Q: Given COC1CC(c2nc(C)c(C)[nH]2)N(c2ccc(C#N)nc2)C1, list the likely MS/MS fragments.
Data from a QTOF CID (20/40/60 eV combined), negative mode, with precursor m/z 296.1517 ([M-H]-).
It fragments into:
264.1259|100%; 118.0409|78%; 133.0771|31%; 248.0946|6%; 91.0303|5%;
237.1149|4%; 296.1512|4%; 116.0252|3%; 135.0921|2%
